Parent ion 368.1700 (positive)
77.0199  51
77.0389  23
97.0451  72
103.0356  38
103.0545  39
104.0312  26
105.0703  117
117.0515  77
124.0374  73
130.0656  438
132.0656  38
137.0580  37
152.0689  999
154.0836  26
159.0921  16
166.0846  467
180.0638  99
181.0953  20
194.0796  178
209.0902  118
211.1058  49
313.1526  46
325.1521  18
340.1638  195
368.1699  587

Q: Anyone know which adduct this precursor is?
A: [M+H]+
Q: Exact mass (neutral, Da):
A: 367.1620
Q: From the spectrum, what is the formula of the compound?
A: C17H20F3N5O
Q: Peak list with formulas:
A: 194.0796 C8H11F3NO+, 166.0846 C7H11F3N+, 152.0689 C6H9F3N+
Q: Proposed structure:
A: Cc1ccc(Cc2nnn(CC(=O)N3CCCC(C(F)(F)F)C3)n2)cc1
Q: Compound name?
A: 2-{5-[(4-methylphenyl)methyl]-2H-1,2,3,4-tetrazol-2-yl}-1-[3-(trifluoromethyl)piperidin-1-yl]ethan-1-one
Q: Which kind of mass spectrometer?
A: Bruker timsTOF Pro 2
Q: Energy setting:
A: 20/40/60 eV combined
Q: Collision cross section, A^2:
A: 188.7
